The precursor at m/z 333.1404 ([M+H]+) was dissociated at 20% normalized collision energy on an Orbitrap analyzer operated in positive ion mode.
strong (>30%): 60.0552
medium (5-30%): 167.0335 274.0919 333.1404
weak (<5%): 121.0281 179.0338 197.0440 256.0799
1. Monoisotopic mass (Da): 332.1332
2. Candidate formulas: C12H20N4O7 (-0.2 ppm), C13H24N4O2S2 (-2.8 ppm), C12H24Cl2F2N4 (-4.5 ppm); 33 CHNOPSFCl formulas within 5 ppm
3. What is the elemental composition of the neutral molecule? C12H20N4O7
4. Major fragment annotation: 274.0919 C11H16NO7+; 167.0335 C8H7O4+; 60.0552 CH6N3+
5. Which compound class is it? Carboxylic acids and derivatives / Carboxylic acid derivatives
6. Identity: Zanamivir
7. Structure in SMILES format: CC(=O)NC1C(N=C(N)N)C=C(C(=O)O)OC1C(O)C(O)CO
